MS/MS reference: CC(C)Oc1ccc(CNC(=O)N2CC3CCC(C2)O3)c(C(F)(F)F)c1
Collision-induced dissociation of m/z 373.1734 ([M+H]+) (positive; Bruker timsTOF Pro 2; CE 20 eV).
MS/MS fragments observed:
5 to 30%: 175.0376, 114.0920, 217.0844, 194.0983
over 30%: 373.1735, 140.0716, 169.0981, 353.1680
CCS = 186.9
